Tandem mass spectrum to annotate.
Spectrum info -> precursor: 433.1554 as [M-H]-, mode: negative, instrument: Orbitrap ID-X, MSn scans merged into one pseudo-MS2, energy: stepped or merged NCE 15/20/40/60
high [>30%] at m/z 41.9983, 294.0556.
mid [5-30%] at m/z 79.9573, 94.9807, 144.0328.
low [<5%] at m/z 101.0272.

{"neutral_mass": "434.1624", "fragments": "294.0556 C12H12N3O4S-; 79.9573 O3S-; 41.9983 CNO-", "formula": "C20H26N4O5S", "smiles": "c1(-c2nnc(C(=O)NC3CCC(C)CC3)o2)ccc(S(=O)(=O)N2CCOCC2)cc1", "name": "N-(4-METHYLCYCLOHEXYL)-5-[4-(MORPHOLINE-4-SULFONYL)PHENYL]-1,3,4-OXADIAZOLE-2-CARBOXAMIDE"}
